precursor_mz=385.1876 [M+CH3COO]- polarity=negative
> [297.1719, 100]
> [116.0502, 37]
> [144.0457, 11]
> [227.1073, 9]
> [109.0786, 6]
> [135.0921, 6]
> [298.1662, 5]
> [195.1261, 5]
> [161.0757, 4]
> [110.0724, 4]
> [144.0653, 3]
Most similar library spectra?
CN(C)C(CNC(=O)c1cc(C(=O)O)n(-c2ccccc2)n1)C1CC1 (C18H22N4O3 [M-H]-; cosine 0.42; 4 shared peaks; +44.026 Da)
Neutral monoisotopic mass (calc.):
326.1743
Assigned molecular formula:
C18H22N4O2
Which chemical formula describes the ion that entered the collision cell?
C20H25N4O4-
Enter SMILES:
Cn1cc(NC(=O)N2CCOC3(CCC3)C2)c(-c2ccccc2)n1
MS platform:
Bruker timsTOF Pro 2
CE:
40 eV
Collision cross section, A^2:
194.8
